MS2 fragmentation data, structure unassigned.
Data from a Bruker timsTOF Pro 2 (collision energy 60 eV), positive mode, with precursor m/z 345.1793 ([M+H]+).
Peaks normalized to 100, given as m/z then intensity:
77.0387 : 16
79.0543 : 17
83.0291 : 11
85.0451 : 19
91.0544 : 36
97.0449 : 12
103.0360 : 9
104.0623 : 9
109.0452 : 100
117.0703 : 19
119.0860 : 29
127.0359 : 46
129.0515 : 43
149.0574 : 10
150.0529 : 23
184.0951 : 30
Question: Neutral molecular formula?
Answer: C17H23F3N2O2
Question: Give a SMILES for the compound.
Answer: FC(F)(F)C(O)C1CCN(C(=O)NCCc2cccc(C)c2)CC1
Question: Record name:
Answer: N-[2-(3-methylphenyl)ethyl]-4-(2,2,2-trifluoro-1-hydroxyethyl)piperidine-1-carboxamide
